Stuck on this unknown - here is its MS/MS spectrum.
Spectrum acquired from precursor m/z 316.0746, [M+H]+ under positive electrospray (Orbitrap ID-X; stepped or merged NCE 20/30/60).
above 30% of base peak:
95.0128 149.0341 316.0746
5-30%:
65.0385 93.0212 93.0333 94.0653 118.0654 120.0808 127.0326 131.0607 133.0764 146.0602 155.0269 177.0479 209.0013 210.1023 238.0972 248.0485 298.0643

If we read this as [M+H]+, the neutral should be 316.0746 - 1.0073 = 315.0673 Da.
The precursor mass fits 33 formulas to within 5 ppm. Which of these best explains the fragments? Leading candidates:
C10H14ClN7OS +1.3 ppm, 95%
C15H13N3O3S -1.4 ppm, 100%
C9H14N7O2PS +1.9 ppm, 100%
Candidate C15H13N3O3S preferred (-1.4 ppm, RDBE 11); candidates such as C9H14N7O2PS achieve the same coverage only with more heteroatom kinds.
Product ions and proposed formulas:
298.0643 C15H12N3O2S+, loss of water (H2O)
209.0013 C8H5N2O3S+, loss of C7H9N
155.0269 C6H7N2OS+, loss of C9H7NO2
146.0602 C9H8NO+, loss of C6H6N2O2S
118.0654 C8H8N+, loss of C7H6N2O3S
Fragment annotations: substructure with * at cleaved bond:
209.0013 *C(=O)CSc1nnc(-c2ccco2)o1
146.0602 *CC(=O)Nc1ccccc1C
Record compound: 2-{[5-(2-furyl)-1,3,4-oxadiazol-2-yl]sulfanyl}-N-(2-methylphenyl)acetamide [C15H13N3O3S] Cc1ccccc1NC(=O)CSc1nnc(-c2ccco2)o1
